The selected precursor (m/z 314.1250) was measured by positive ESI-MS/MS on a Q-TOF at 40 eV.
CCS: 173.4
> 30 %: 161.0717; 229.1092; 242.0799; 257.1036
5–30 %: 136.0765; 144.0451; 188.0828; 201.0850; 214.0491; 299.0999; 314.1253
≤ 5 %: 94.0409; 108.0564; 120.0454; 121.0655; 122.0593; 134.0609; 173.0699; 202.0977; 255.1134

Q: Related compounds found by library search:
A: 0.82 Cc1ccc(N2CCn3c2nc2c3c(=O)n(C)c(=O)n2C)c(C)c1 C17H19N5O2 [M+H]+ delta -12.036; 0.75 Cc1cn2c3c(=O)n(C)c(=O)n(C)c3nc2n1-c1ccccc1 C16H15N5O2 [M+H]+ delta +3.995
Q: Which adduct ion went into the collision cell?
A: [M+H]+
Q: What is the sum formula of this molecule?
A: C15H15N5O3
Q: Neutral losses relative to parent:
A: CH3 (a methyl radical) to 299.0999
Q: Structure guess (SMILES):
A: Cn1c(=O)c2c(nc3n2CCN3c2cccc(O)c2)n(C)c1=O
Q: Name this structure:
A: 8-(3-hydroxyphenyl)-1,3-dimethyl-1H,2H,3H,4H,6H,7H,8H-imidazo[1,2-g]purine-2,4-dione
